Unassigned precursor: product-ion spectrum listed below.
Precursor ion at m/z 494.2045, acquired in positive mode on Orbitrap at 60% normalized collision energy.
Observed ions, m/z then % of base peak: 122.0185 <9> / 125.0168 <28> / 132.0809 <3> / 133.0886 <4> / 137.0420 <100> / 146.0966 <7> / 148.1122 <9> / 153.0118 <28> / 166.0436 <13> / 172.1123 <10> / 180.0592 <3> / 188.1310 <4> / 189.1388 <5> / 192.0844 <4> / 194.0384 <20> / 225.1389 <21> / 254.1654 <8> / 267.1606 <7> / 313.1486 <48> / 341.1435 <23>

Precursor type [M+H]+; M(neutral) = 494.2045 - 1.0073 = 493.1972 Da.
Searched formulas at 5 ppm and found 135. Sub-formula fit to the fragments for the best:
C20H30F3N5O4S +0.3 ppm, 98%
C26H31N5OS2 +0.4 ppm, 100%
C21H34F2N3O4PS -0.7 ppm, 98%
Record: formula C26H31N5OS2; mass accuracy +0.4 ppm; RDBE 14; chosen by fragment support.
Main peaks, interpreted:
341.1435 C18H21N4OS+, loss of C8H11NS
313.1486 C17H21N4S+, loss of C9H11NOS
194.0384 C8H8N3OS+, loss of C18H24N2S
172.1123 C12H14N+, loss of C14H18N4OS2
166.0436 C7H8N3S+, loss of C19H24N2OS
153.0118 C6H5N2OS+, loss of C20H27N3S
137.0420 C8H9S+, loss of C18H23N5OS
125.0168 C5H5N2S+, loss of C21H27N3OS
122.0185 C7H6S+, loss of C19H26N5OS
Q: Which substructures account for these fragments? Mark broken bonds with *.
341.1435 *C(=O)CSc1nccc(N2CCN(c3cc(C)ccc3C)CC2)n1
313.1486 *CSc1nccc(N2CCN(c3cc(C)ccc3C)CC2)n1
172.1123 *CCN(CC*)c1cc(C)ccc1C
153.0118 *C(=O)CSc1nccc(*)n1
The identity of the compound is CSc1ccc(CNC(=O)CSc2nccc(N3CCN(c4cc(C)ccc4C)CC3)n2)cc1, formula C26H31N5OS2.
